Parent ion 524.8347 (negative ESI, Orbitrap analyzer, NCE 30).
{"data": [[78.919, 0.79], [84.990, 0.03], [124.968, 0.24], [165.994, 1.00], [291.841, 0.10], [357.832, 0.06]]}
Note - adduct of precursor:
[M-H]-
What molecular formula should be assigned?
C13H6Br2F6N2O2S
Label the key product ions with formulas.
357.832 C8HBr2F3NO2-, 291.841 C7HBr2FNO-, 165.994 C5H3F3NS-, 78.919 Br-
Signature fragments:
78.919 = bromide
What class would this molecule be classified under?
Organoheterocyclic compounds > Azoles > Thiazoles
Functional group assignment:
amide, benzene ring, thiazole, trifluoromethyl, aryl bromide
Structure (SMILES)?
s1c(C)nc(C(F)(F)F)c1C(=O)Nc1c(Br)cc(OC(F)(F)F)cc1Br
Annotated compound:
Thifluzamide
